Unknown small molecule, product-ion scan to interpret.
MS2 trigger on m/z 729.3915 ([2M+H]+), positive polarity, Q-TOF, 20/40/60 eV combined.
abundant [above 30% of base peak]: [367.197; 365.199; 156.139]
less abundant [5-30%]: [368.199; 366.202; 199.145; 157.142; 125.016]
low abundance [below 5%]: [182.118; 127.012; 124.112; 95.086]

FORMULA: C20H29ClN2O2
SMILES: O=C(NC(c1ccccc1Cl)C(C)C)N1CC(COC)(C2CCC2)C1
